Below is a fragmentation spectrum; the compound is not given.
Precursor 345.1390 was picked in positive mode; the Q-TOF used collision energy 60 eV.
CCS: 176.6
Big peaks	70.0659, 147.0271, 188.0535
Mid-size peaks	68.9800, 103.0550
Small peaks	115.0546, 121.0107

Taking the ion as [M+H]+, the neutral mass is 345.1390 - 1.0073 = 344.1317 Da.
10 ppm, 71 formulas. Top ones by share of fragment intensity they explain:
C14H21FN4O3S -0.3 ppm, 100%
C15H25N2O3PS -1.8 ppm, 100%
C17H20N4O2S +3.0 ppm, 100%
C13H20N4O7 -4.3 ppm, 96%
C12H21ClN8S +5.5 ppm, 100%
Product-ion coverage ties C17H20N4O2S with C12H21ClN8S; formula assigned as C17H20N4O2S (+3.0 ppm, RDBE 10).
My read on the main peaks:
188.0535 C11H10NS+, loss of C6H11N3O2
70.0659 C4H8N+, loss of C13H13N3O2S; pyrrolinium (proline/pyrrolidine immonium)
68.9800 C3HS+, loss of C14H20N4O2
Fragments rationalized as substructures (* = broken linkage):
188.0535 *Cc1cccc(-c2csc(C)n2)c1
70.0659 *C1CCCN1*
This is (2S)-N2-{[3-(2-methyl-1,3-thiazol-4-yl)phenyl]methyl}pyrrolidine-1,2-dicarboxamide (C17H20N4O2S): Cc1nc(-c2cccc(CNC(=O)C3CCCN3C(N)=O)c2)cs1
